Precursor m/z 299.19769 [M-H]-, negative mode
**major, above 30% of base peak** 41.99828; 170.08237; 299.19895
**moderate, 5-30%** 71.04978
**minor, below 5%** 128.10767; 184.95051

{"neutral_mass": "300.2049", "formula": "C15H28N2O4", "fragments": "170.08237 C8H12NO3-; 71.04978 C4H7O-; 41.99828 CNO-", "diagnostic_ions": "41.99828 = cyanate", "rdbe": "3", "smiles": "CC(C)C1CN(C(=O)NCCC2(O)CCOCC2)CCO1", "instrument": "Orbitrap ID-X, MSn scans merged into one pseudo-MS2", "collision_energy": "NCE 20/30/40/60 merged"}
